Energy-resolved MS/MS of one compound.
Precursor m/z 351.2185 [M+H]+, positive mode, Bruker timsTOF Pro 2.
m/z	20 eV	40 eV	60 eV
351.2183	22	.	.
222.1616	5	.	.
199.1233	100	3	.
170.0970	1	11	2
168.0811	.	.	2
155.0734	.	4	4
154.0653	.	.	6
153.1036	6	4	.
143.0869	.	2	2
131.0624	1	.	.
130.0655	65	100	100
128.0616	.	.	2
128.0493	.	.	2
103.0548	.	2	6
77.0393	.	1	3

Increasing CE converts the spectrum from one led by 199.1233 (C13H15N2+) to one led by 130.0655 (C9H8N+).
{"formula": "C21H26N4O", "smiles": "CN(C)Cc1cc(OC2CCN(Cc3cccc4[nH]ccc34)C2)ccn1", "name": "{[4-({1-[(1H-indol-4-yl)methyl]pyrrolidin-3-yl}oxy)pyridin-2-yl]methyl}dimethylamine"}
